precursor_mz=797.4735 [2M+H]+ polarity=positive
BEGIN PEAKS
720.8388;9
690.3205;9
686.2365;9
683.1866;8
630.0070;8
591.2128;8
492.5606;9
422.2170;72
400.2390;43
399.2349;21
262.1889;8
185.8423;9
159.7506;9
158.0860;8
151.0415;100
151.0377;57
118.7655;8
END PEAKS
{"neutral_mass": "398.2318", "formula": "C22H30N4O3", "fragments": "151.0377 C8H7O3+", "rdbe": "10", "smiles": "CCc1nc(C2CCN(C(=O)c3ccc(OC4CCCC4)c(OC)c3)CC2)n[nH]1", "instrument": "Bruker timsTOF Pro 2", "collision_energy": "60 eV", "ccs": "276.4"}
